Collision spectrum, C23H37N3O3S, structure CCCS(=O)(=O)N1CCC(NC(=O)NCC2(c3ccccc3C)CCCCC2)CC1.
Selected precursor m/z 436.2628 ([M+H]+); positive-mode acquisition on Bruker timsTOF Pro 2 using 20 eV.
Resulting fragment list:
s [30-100%]: 207.117,436.264 [C23H38N3O3S+]
m [5-30%]: 190.091 [C8H16NO2S+],209.114,233.096
w [0-5%]: 187.148 [C14H19+],204.175 [C14H22N+],230.155 [C15H20NO+],250.122 [C9H20N3O3S+]
Ion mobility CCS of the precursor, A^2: 200.8
